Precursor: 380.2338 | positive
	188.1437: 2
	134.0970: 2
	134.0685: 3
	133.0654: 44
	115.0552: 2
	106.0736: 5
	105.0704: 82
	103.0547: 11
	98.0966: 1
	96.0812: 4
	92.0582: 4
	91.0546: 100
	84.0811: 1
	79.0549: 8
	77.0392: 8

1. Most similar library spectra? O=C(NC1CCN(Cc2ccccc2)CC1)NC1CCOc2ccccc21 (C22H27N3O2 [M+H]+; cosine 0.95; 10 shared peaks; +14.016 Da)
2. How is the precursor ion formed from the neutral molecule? [M+H]+
3. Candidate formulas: C23H29N3O2 (+1.4 ppm), C15H30F5N3O2 (+1.9 ppm), C18H29F4N3O (+4.9 ppm), C19H35ClFNO3 (-6.4 ppm), C21H28F3N3 (+7.9 ppm); 35 CHNOPSFCl formulas within 10 ppm
4. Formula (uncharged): C23H29N3O2
5. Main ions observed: 133.0654 C9H9O+; 105.0704 C8H9+; 103.0547 C8H7+; 96.0812 C6H10N+; 91.0546 C7H7+; 79.0549 C6H7+; 77.0392 C6H5+
6. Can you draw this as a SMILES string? O=C(NCC1CCCN(Cc2ccccc2)C1)NC1CCOc2ccccc21
7. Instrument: Bruker timsTOF Pro 2
8. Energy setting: 60 eV
9. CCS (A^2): 194.6
